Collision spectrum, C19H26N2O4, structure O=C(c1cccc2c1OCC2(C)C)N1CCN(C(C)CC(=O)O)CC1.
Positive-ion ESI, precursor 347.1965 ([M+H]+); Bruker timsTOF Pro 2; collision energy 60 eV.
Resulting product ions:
77.0387:7;91.0546:11;105.0338:20;107.0495:2;117.0702:3;119.0857:3;128.0625:2;131.0497:3;132.0573:4;133.0288:100;147.0446:8;175.0760:37
